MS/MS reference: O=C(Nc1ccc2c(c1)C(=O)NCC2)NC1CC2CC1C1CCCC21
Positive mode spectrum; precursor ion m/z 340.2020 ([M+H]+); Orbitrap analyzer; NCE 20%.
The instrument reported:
[340.2021, 401] "C20H26N3O2+", [206.0926, 1000] "C10H12N3O2+", [189.0661, 93] "C10H9N2O2+", [163.0867, 29] "C9H11N2O+", [152.1434, 156] "C10H18N+", [135.1168, 124] "C10H15+"
